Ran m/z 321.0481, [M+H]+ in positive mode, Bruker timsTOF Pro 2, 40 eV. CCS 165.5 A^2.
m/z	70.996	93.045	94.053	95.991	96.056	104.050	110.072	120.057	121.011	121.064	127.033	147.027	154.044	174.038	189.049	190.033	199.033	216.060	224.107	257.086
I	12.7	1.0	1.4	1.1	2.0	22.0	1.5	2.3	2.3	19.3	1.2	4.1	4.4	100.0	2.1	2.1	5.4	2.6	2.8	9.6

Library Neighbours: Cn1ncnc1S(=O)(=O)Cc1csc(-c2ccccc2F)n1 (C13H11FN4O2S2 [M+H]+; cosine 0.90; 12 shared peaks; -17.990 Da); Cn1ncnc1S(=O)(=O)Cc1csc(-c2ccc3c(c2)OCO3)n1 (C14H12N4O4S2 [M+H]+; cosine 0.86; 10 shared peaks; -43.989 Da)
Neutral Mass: 320.0402
Candidate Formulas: C13H12N4O2S2 (+2.0 ppm), C10H8ClF3N6O (+2.5 ppm), C10H10F6N2OS (-3.1 ppm), C11H13ClF4O4 (-9.5 ppm); 99 CHNOPSFCl formulas within 10 ppm
Formula: C13H12N4O2S2
Rdbe: 10
Smiles: O=S(=O)(Cc1csc(-c2ccccc2)n1)c1nncn1C
